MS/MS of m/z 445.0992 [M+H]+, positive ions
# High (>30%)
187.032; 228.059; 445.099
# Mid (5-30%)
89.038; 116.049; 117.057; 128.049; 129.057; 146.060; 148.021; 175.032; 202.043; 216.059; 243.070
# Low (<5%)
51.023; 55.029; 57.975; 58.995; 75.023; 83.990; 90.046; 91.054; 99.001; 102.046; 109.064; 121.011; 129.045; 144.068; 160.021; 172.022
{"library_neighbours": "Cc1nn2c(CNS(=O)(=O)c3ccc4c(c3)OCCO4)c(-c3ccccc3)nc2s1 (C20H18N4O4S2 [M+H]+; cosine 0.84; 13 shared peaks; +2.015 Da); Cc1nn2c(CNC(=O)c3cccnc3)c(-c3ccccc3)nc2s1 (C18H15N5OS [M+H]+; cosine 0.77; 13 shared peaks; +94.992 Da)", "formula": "C20H20N4O4S2", "name": "2,5-DIMETHOXY-N-({2-METHYL-6-PHENYLIMIDAZO[2,1-B][1,3,4]THIADIAZOL-5-YL}METHYL)BENZENE-1-SULFONAMIDE", "smiles": "COc1ccc(OC)c(S(=O)(=O)NCc2c(-c3ccccc3)nc3sc(C)nn23)c1", "instrument": "Orbitrap ID-X, MSn scans merged into one pseudo-MS2", "collision_energy": "NCE 20/30/40/45/60 merged"}
